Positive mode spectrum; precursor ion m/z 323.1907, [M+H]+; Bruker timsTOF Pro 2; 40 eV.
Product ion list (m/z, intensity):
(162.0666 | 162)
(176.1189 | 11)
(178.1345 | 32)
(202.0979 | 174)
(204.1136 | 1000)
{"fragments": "204.1136 C11H14N3O+; 202.0979 C11H12N3O+; 162.0666 C8H8N3O+", "formula": "C16H26N4OS", "rdbe": "6", "groups": "aniline nitrogen, urea, thioether, pyridine, pyrrolidine", "smiles": "CCC(CSC)NC(=O)Nc1ccc(N2CCCC2)nc1C"}
